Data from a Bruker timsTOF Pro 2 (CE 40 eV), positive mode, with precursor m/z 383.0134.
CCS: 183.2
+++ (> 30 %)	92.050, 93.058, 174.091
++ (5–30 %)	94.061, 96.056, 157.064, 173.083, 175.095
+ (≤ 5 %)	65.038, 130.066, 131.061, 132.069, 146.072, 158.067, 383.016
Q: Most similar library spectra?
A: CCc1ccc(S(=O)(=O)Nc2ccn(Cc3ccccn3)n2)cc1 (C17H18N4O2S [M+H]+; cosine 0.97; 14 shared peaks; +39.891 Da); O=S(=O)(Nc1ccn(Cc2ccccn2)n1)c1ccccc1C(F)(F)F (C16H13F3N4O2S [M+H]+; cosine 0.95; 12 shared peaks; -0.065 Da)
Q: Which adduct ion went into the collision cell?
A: [M+H]+
Q: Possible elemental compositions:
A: C15H12Cl2N4O2S (+0.8 ppm), C11H17Cl2FO7S (+1.4 ppm), C16H13Cl2N2O3P (+5.3 ppm); 205 CHNOPSFCl formulas within 10 ppm
Q: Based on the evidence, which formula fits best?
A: C15H12Cl2N4O2S
Q: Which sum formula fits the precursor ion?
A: C15H13Cl2N4O2S+
Q: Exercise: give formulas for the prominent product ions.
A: 173.083 C9H9N4+; 93.058 C6H7N+; 92.050 C6H6N+
Q: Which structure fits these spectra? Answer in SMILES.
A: O=S(=O)(Nc1ccn(Cc2ccccn2)n1)c1cc(Cl)cc(Cl)c1
